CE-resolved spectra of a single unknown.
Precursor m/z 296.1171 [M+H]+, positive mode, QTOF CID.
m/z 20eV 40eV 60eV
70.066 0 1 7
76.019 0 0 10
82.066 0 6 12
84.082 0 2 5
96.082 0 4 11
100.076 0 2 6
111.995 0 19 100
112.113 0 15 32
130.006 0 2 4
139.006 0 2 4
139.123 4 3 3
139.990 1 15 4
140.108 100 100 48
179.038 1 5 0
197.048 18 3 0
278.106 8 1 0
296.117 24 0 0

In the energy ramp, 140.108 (C8H14NO+) starts as the base peak and 111.995 (C5H3ClN+) ends as it.
1. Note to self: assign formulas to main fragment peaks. 197.048 C9H10ClN2O+, 140.108 C8H14NO+, 139.990 C6H3ClNO+, 112.113 C7H14N+, 111.995 C5H3ClN+, 96.082 C6H10N+, 82.066 C5H8N+, 76.019 C5H2N+
2. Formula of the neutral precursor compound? C14H18ClN3O2
3. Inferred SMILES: c1(Cl)ccc(C(=O)NCC(C)N2CCCCC2=O)nc1
